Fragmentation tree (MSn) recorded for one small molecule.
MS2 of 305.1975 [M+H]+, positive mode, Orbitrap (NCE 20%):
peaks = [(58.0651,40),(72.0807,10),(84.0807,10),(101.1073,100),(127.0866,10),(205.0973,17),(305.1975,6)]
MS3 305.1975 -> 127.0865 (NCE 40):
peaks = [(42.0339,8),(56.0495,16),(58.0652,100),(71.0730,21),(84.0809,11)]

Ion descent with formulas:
C16H25N4O2+ -(C10H14N2O)-> C6H11N2O+
Q: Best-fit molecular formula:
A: C16H24N4O2
Q: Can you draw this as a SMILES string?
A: CN(C)C1CN(C(=O)Nc2cccc(N3CCOCC3)c2)C1
